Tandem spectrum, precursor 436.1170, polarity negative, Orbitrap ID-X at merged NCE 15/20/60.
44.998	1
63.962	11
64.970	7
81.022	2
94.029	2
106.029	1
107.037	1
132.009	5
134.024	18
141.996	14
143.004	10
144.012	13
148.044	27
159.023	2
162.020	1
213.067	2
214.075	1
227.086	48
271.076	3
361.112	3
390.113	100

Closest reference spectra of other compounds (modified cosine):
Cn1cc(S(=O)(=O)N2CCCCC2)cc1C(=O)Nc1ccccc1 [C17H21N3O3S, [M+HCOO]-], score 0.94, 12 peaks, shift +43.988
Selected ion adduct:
[M+HCOO]-
Formulas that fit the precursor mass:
C13H19ClF5N5O (-2.6 ppm), C14H17N9O3S (+3.3 ppm), C18H21N3O5S (-3.6 ppm), C15H23Cl2F4N3 (-4.4 ppm), C12H19FN7O5P (+4.8 ppm); 69 CHNOPSFCl formulas within 5 ppm
MolecularFormula:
C18H21N3O5S
Putative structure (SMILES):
c1c(NC(=O)c2cc(S(=O)(=O)N3CCCCC3)cn2C)ccc2c1OCO2
